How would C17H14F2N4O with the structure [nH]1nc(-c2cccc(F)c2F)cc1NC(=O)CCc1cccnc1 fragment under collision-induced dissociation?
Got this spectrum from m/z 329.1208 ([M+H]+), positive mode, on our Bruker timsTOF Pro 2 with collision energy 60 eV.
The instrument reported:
intense (above 30% of base peak) | 78.0340 92.0497 106.0654 127.0355 134.0605 154.0462 196.0684
moderate (5-30%) | 77.0387 79.0543 80.0495 93.0569 116.0495 117.0575 134.0407 142.0468 152.0310 155.0443 166.0468 179.0420 195.0604
CCS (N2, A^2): 183.8
